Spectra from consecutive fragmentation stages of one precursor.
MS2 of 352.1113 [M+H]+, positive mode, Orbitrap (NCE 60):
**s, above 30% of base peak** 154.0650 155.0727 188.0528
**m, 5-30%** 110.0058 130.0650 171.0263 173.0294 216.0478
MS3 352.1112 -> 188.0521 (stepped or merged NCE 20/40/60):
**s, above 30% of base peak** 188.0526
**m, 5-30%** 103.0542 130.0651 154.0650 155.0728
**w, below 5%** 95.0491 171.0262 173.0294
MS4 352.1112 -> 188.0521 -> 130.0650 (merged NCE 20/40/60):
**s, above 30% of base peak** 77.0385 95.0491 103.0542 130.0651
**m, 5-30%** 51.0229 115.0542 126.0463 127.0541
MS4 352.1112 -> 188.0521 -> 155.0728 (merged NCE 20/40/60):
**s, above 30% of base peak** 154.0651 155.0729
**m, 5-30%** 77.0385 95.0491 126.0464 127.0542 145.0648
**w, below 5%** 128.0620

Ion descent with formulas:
C19H18N3O2S+ -(C8H8N2O2)-> C11H10NS+ -(C2H2S)-> C9H8N+
C19H18N3O2S+ -(C8H8N2O2)-> C11H10NS+ -(HS)-> C11H9N+
Which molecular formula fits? C19H17N3O2S
SMILES: NC(=O)c1cccc(NC(=O)c2c(-n3cccc3)sc3c2CCC3)c1
